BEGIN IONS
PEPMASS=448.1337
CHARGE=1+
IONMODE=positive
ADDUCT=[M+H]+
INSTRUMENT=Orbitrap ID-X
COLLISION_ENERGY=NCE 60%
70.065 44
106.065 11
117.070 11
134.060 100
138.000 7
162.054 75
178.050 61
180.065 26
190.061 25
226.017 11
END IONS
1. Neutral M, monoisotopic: 447.1264
2. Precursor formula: C21H23FN3O5S+
3. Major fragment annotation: 162.054 C9H8NO2+, 134.060 C8H8NO+, 70.065 C4H8N+
4. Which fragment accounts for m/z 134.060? C8H8NO+
5. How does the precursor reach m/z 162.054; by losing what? C12H15FN2O3S
6. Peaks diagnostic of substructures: 70.065 = pyrrolinium (proline/pyrrolidine immonium)
7. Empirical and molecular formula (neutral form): C21H22FN3O5S
8. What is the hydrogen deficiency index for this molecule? 12
9. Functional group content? amide, lactam, sulfonamide, benzene ring, pyrrolidine, aryl fluoride
10. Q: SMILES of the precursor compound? Cc1ccc(NC(=O)C2CCCN2S(=O)(=O)c2cc3c(cc2C)NC(=O)CO3)cc1F
